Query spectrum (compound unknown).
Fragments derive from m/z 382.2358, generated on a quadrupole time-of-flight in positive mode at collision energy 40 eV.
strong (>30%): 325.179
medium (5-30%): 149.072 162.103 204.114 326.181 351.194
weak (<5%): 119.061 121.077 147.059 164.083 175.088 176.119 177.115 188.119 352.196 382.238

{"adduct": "[M+H]+", "formula": "C20H27N7O", "name": "4-{1-[2-(4-methylpiperazin-1-yl)pyridine-4-carbonyl]piperidin-3-yl}pyrimidin-2-amine", "smiles": "CN1CCN(c2cc(C(=O)N3CCCC(c4ccnc(N)n4)C3)ccn2)CC1"}
